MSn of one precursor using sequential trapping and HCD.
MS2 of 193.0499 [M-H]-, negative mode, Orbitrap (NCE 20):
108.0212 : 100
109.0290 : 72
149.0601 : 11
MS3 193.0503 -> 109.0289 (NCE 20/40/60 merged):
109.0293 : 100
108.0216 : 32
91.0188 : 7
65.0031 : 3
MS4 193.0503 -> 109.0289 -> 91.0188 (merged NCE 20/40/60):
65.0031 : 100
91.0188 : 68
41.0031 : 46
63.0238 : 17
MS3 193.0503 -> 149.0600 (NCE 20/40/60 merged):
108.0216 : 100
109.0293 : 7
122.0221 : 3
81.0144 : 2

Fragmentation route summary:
C10H9O4- -(C4H4O2)-> C6H5O2- -(H2O)-> C6H3O-
C10H9O4- -(CO2)-> C9H9O2-
- Which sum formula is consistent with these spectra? C10H10O4
- Identify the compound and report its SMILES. O=C(O)CC1COc2ccccc2O1
